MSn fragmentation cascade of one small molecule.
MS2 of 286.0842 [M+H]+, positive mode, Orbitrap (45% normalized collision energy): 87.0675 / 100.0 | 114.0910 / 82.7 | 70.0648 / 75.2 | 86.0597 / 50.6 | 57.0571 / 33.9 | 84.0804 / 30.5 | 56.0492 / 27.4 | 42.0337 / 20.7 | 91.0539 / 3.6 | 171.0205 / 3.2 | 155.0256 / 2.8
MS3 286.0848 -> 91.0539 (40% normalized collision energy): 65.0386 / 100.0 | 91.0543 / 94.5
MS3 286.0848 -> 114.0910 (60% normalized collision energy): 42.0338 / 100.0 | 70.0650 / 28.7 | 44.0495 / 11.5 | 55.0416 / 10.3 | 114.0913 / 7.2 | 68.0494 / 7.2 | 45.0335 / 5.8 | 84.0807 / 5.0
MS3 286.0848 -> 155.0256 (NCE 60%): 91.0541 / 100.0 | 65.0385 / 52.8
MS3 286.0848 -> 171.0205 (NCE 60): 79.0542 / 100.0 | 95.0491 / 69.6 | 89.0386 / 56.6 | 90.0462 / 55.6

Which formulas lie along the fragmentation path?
C13H17ClNO4+ -(C7H5ClO3)-> C6H12NO+
C13H17ClNO4+ -(C5H9NO3)-> C8H8ClO+
C13H17ClNO4+ -(C5H9NO2)-> C8H8ClO2+
formula: C13H16ClNO4
smiles: O=C(O)c1ccc(OCCN2CCOCC2)c(Cl)c1
